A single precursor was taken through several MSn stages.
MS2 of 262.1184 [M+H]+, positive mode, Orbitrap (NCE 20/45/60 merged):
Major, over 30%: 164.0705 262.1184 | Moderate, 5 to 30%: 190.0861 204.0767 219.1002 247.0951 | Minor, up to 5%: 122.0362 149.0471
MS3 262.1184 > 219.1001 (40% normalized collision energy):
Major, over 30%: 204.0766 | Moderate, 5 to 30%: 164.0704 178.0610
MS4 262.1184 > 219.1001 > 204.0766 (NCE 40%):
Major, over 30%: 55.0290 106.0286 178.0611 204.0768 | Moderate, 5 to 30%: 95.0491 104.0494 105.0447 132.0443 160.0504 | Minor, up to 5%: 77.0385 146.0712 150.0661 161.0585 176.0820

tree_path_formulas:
C13H16N3O3+ -(C2H3O)-> C11H13N3O2+ -(CH3)-> C10H10N3O2+
1. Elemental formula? C13H15N3O3
2. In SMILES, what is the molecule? COc1cc(OC)cc(-c2nnc3n2CCOC3)c1
